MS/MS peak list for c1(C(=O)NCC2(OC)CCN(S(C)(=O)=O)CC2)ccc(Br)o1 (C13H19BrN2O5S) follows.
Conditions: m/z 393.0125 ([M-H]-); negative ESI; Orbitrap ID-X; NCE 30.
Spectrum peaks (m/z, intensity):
S, above 30% of base peak: m/z 78.9182
M, 5-30%: m/z 78.9852	93.9961	215.0484	360.9846	393.0117
W, below 5%: m/z 41.9980	108.0451	135.0556	144.9287	149.0352	315.0340
